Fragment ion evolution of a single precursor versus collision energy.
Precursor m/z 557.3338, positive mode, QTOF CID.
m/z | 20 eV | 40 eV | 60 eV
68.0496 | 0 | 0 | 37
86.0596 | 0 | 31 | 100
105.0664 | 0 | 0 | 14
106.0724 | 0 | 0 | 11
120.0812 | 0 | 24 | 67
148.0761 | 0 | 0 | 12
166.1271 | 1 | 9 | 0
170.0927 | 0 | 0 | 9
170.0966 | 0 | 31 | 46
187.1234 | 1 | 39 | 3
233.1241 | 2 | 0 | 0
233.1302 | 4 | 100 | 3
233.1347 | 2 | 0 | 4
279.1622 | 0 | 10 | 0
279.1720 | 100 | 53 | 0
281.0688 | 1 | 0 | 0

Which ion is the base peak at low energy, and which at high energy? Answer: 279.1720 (C15H23N2O3+) and 86.0596 (C4H8NO+), respectively.
1. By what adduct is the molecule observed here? [2M+H]+
2. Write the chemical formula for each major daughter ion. 279.1720 C15H23N2O3+; 233.1302 C13H17N2O2+; 187.1234 C12H15N2+; 170.0966 C12H12N+; 148.0761 C9H10NO+; 120.0812 C8H10N+; 86.0596 C4H8NO+; 68.0496 C4H6N+
3. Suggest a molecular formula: C15H22N2O3
4. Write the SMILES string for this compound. CCOCc1ccccc1CNC(=O)C1CC(O)CN1
